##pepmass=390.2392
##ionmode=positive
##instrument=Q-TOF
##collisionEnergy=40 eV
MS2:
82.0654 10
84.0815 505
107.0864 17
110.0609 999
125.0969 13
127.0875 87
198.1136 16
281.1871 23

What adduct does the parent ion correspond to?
[M+H]+
Candidate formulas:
C14H31N9O2S (-0.6 ppm), C21H31N3O4 (+1.2 ppm), C11H29F2N9O4 (+2.2 ppm), C20H34F2NO2P (+6.2 ppm); 42 CHNOPSFCl formulas within 10 ppm
Give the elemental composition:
C21H31N3O4
Precursor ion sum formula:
C21H32N3O4+
Formula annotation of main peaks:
127.0875 C6H11N2O+; 110.0609 C6H8NO+; 84.0815 C5H10N+
Any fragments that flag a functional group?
84.0815 = tetrahydropyridinium (piperidine type)
Putative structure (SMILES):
Cc1cnccc1OC1CCN(C(=O)NC2CCOC3(CCOCC3)C2)CC1
